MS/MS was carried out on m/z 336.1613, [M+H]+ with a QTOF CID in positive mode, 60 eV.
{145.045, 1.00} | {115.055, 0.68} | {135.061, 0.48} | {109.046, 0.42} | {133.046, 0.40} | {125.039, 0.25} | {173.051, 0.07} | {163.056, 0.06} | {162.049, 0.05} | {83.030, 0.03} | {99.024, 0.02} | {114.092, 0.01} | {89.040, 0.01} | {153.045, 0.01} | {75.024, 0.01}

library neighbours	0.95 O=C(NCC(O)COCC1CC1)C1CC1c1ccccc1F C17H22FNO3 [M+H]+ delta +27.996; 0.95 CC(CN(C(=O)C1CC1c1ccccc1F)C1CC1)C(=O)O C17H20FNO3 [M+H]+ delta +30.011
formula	C18H22FNO4
fragments	163.056 C10H8FO+, 145.045 C10H6F+, 135.061 C9H8F+, 133.046 C9H6F+, 109.046 C7H6F+
diagnostic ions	109.046 = fluorobenzyl
smiles	O=C(O)CCN(C(=O)C1CC1c1cccc(F)c1)C1CCOCC1
